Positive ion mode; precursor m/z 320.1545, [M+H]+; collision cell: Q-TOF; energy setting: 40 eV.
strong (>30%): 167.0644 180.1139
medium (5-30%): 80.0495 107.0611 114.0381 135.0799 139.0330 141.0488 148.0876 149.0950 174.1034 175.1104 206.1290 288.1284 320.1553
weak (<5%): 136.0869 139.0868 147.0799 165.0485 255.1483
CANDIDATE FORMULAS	C7H23ClFN9S (+0.8 ppm), C15H21N5OS (+1.7 ppm), C12H19F2N5O3 (+5.1 ppm), C12H25N5OS2 (-8.9 ppm); 31 CHNOPSFCl formulas within 10 ppm
FORMULA	C15H21N5OS
PRECURSOR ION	C15H22N5OS+
FRAGMENTS	180.1139 C9H14N3O+; 167.0644 C8H11N2S+; 148.0876 C8H10N3+
SMILES	c1sc(N2CCN(c3cc(C)nc(COC)n3)CC2)nc1C
